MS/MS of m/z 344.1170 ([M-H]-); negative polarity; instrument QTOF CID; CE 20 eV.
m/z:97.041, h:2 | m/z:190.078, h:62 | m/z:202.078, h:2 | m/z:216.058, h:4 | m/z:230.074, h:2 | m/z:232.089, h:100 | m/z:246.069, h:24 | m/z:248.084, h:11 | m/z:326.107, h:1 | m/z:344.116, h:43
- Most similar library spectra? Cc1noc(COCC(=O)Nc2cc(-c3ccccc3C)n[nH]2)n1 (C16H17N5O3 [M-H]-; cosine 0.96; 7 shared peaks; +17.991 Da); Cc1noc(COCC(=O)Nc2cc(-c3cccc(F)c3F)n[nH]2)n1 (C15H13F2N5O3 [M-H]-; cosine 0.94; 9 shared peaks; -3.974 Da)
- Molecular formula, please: C16H16FN5O3
- Annotated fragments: 246.069 C12H9FN3O2-; 232.089 C12H11FN3O-; 190.078 C10H9FN3-
- Structural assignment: c1(C)noc(COCC(=O)Nc2cc(-c3cc(C)ccc3F)n[nH]2)n1
